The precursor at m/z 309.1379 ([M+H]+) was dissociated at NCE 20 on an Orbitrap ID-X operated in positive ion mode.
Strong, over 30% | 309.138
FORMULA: C14H20N4O2S
